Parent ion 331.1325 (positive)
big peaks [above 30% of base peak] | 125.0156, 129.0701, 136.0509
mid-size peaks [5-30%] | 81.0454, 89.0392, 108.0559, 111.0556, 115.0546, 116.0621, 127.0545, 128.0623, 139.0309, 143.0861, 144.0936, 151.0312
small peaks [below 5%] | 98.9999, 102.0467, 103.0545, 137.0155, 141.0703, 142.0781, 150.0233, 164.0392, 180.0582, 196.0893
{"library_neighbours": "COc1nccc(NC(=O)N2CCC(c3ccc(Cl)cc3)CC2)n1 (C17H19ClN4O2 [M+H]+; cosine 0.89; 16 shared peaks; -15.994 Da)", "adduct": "[M+H]+", "candidate_formulas": "C17H19ClN4O (+1.5 ppm), C17H27ClS2 (+2.9 ppm), C13H27ClO5S (-4.7 ppm), C14H22F4O2S (-7.4 ppm), C14H29Cl2O2P (-9.1 ppm); 64 CHNOPSFCl formulas within 10 ppm", "formula": "C17H19ClN4O", "fragments": "136.0509 C6H6N3O+; 129.0701 C10H9+; 128.0623 C10H8+; 125.0156 C7H6Cl+; 116.0621 C9H8+", "smiles": "Cc1nnccc1NC(=O)N1CCC(c2cccc(Cl)c2)CC1", "instrument": "Bruker timsTOF Pro 2", "collision_energy": "60 eV", "ccs": "186.3"}
